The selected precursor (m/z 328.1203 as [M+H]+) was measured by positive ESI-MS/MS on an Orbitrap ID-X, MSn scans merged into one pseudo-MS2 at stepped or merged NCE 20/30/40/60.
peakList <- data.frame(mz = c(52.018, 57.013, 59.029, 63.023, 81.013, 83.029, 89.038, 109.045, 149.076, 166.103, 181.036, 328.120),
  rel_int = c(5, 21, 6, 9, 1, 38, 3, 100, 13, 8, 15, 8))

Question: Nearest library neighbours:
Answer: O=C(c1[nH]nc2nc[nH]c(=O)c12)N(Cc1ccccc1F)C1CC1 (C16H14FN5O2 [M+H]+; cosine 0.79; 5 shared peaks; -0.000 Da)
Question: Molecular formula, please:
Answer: C16H14FN5O2
Question: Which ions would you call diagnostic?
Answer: 109.045 = fluorobenzyl
Question: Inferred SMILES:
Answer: C1CC1N(Cc1ccccc1F)C(=O)c1[nH]nc2c(=O)[nH]cnc12
Question: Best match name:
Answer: N-cyclopropyl-N-[(2-fluorophenyl)methyl]-7-oxo-1H,6H,7H-pyrazolo[4,3-d]pyrimidine-3-carboxamide
